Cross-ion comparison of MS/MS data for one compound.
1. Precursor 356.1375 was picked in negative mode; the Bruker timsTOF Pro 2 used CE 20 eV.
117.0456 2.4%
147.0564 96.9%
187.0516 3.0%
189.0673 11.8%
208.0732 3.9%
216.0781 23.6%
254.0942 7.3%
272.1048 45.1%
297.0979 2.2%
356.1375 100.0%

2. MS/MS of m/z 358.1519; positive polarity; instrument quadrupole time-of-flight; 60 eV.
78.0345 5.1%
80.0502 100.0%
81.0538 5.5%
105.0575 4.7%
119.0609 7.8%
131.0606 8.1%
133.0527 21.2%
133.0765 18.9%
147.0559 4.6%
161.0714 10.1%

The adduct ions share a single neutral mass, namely 357.1448 from 356.1375 as [M-H]-, 357.1446 from 358.1519 as [M+H]+.
formula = C17H19N5O4
fragments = from the [M-H]- precursor, 272.1048 C14H14N3O3-; 254.0942 C14H12N3O2-; 216.0781 C11H10N3O2-; 189.0673 C10H9N2O2-; 147.0564 C8H7N2O-
smiles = Cc1noc(C2CC(O)CN2CC(=O)N2CC(=O)Nc3ccccc32)n1
